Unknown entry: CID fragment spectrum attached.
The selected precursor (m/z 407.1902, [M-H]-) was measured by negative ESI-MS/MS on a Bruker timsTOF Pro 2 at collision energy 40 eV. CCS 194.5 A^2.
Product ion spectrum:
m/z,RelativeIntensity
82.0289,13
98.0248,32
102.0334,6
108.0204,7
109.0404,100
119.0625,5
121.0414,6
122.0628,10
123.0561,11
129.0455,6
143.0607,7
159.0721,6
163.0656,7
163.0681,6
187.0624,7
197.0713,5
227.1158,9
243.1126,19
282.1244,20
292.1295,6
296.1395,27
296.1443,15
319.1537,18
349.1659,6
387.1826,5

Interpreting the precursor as [M-H]- gives M = 407.1902 + 1.0073, i.e. 408.1975 Da.
Of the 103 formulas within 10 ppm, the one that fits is C20H26F2N4O3 (+0.4 ppm, RDBE 9).
Main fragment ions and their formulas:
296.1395 C17H18N3O2-, loss of C3H7F2NO
282.1244 C16H16N3O2-, loss of C4H9F2NO
243.1126 C14H15N2O2-, loss of C6H10F2N2O
109.0404 C5H5N2O-, loss of C15H20F2N2O2
98.0248 C4H4NO2-, loss of C16H21F2N3O
Suggested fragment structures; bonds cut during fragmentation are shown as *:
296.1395 *C(=O)CN1CCOCC1c1c(C)nn(-c2cccc(*)c2)c1C
243.1126 *OCC(*)c1c(C)nn(-c2cccc(OC)c2)c1C
Formula C20H26F2N4O3 - structure COc1cccc(-n2nc(C)c(C3COCCN3CC(=O)NCC(F)F)c2C)c1.
Heads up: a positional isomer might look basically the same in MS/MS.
